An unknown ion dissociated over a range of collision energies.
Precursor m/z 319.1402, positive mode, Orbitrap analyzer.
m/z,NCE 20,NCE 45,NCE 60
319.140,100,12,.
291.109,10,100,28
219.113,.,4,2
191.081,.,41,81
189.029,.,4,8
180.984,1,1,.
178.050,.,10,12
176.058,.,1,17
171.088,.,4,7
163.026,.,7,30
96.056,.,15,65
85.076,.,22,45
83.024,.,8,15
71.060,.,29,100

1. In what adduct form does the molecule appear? [M+H]+
2. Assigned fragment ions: 291.109 C13H15N4O4+
3. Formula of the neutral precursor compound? C15H18N4O4
4. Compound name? ethyl 4-{[4-(dimethylamino)-6-methoxy-1,3,5-triazin-2-yl]oxy}benzoate
5. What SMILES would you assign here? CCOC(=O)c1ccc(Oc2nc(OC)nc(N(C)C)n2)cc1
